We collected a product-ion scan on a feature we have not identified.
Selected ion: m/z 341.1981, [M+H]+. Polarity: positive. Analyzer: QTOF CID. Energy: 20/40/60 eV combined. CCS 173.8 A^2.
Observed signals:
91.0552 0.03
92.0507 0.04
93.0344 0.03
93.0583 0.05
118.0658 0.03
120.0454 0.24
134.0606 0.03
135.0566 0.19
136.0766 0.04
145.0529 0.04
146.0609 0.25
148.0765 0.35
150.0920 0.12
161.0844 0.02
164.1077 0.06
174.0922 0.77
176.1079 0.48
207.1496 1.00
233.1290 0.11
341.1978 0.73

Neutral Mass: 340.1899
Precursor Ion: C19H25N4O2+
Formula: C19H24N4O2
Rdbe: 10
Groups: aniline nitrogen, urea, benzene ring, pyridine
Smiles: CCN1CC(CN(C)C(=O)NCc2cccnc2)Oc2ccccc21
Name: 3-[(4-ethyl-3,4-dihydro-2H-1,4-benzoxazin-2-yl)methyl]-3-methyl-1-[(pyridin-3-yl)methyl]urea
